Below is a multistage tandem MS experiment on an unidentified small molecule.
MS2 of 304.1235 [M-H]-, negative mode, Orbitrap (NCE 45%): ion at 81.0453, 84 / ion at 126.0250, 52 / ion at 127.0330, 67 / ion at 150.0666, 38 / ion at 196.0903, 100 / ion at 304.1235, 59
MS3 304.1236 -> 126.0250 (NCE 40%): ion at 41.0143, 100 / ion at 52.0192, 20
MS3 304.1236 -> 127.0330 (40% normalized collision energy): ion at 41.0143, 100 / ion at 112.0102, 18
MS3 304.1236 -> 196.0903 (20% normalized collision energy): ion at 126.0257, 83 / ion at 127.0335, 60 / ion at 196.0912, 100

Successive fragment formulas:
C14H18N5OS- -(C9H12N3O)-> C5H6N2S-
C14H18N5OS- -(C9H11N3O)-> C5H7N2S-
C14H18N5OS- -(C5H4N2O)-> C9H14N3S-
{"formula": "C14H19N5OS", "smiles": "Cc1nc(N2CCN(C(=O)c3cn[nH]c3C)CC2)sc1C"}
